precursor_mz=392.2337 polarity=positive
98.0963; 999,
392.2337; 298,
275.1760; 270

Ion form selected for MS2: [M+H]+. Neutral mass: 391.2260. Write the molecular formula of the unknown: C24H29N3O2. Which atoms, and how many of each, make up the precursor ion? C24H30N3O2+. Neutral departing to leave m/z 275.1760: C8H7N. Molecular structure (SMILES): COc1ccc(C(CNC(=O)C2CCCCN2C)c2c[nH]c3ccccc23)cc1. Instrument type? Orbitrap ID-X. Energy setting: 20% (normalized).
